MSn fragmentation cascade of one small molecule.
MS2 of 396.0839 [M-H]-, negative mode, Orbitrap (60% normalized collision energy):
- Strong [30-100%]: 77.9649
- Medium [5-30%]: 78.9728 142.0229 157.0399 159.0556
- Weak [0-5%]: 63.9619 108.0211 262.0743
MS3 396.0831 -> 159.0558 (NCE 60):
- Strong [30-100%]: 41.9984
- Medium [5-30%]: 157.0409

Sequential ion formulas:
C17H16F2N3O4S- -(C8H9F2NO3S)-> C9H7N2O-
1. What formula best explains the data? C17H17F2N3O4S
2. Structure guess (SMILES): COc1ccc(C(F)(F)C(=O)Nc2ccc3c(c2)N(S(N)(=O)=O)CC3)cc1
